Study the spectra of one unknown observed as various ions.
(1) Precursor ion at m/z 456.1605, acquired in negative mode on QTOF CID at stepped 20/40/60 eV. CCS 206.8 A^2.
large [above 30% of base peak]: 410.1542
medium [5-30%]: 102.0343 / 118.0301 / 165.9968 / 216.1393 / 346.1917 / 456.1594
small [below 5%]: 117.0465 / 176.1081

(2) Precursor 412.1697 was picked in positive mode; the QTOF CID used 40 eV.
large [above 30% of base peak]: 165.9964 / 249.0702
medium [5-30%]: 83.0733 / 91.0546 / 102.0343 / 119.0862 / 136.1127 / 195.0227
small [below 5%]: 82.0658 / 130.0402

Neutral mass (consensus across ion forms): 411.1623 from 456.1605 as [M+HCOO]-, 411.1624 from 412.1697 as [M+H]+
Molecular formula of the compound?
C22H25N3O3S
Formula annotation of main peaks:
from the [M+HCOO]- precursor, 410.1542 C22H24N3O3S-, 216.1393 C14H18NO-, 176.1081 C11H14NO-, 165.9968 C7H4NO2S-, 102.0343 C7H4N-
Give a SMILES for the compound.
N#Cc1ccc(S(=O)(=O)N2CCC(C(=O)NCCCc3ccccc3)CC2)cc1
